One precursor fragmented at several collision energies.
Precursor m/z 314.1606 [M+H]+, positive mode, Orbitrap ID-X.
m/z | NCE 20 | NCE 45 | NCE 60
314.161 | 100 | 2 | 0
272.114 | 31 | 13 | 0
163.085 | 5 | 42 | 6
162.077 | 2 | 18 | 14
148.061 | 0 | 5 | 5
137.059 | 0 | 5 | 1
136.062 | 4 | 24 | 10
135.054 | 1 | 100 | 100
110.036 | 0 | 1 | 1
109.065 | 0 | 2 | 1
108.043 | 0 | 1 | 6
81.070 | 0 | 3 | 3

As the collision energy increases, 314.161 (C16H20N5O2+) gives way to 135.054 (C5H5N5+) as the dominant ion.
1. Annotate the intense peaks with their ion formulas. 272.114 C13H14N5O2+; 163.085 C7H9N5+; 162.077 C7H8N5+; 136.062 C5H6N5+; 135.054 C5H5N5+
2. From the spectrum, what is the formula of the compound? C16H19N5O2
3. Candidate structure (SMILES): CC(C)Oc1ccc(OCCn2cnc3c(N)ncnc32)cc1
